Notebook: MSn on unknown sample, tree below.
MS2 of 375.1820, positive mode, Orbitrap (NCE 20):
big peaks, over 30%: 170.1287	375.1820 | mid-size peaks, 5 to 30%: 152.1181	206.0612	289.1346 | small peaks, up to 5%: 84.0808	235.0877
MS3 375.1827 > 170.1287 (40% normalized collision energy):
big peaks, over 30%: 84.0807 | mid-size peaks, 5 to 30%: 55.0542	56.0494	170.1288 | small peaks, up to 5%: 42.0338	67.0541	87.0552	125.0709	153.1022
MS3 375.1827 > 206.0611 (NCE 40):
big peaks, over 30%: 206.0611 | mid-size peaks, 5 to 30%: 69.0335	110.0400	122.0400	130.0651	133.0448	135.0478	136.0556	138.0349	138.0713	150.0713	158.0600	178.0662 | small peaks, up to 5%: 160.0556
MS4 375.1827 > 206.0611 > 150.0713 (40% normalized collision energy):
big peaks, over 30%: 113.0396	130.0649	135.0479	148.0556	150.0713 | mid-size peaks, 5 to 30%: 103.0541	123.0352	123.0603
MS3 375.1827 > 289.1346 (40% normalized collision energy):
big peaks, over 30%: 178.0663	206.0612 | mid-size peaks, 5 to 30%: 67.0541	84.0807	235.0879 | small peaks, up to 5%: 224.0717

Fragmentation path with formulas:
C19H24FN4O3+ -(C11H8FNO2)-> C8H16N3O+
C19H24FN4O3+ -(C8H15N3O)-> C11H9FNO2+ -(C2O2)-> C9H9FN+
C19H24FN4O3+ -(C3H6N2O)-> C16H18FN2O2+
1. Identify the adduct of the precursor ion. [M+H]+
2. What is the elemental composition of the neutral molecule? C19H23FN4O3
3. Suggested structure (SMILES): c1cc(N2CCC(C(=O)N3CCC(N4CCNC4=O)CC3)C2=O)ccc1F
